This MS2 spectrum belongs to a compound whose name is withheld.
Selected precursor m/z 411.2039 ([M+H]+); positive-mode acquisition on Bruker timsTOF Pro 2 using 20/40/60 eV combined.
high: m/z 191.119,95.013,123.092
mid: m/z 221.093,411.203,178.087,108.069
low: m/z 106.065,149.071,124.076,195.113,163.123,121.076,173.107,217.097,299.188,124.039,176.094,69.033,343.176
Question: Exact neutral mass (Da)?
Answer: 410.1954
Question: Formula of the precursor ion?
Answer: C22H27N4O4+
Question: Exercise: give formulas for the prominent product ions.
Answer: 221.093 C11H13N2O3+; 191.119 C11H15N2O+; 178.087 C10H12NO2+; 149.071 C8H9N2O+; 123.092 C7H11N2+; 108.069 C6H8N2+; 106.065 C7H8N+; 95.013 C5H3O2+
Question: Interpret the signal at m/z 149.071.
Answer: C8H9N2O+
Question: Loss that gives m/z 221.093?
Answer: C11H14N2O
Question: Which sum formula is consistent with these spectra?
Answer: C22H26N4O4
Question: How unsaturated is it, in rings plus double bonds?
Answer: 12
Question: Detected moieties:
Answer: amide; urea; benzene ring; piperidine; furan
Question: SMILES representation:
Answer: N(C(=O)Nc1cc(NC(=O)C2CC2)ccc1C)C1CCN(C(=O)c2ccoc2)CC1
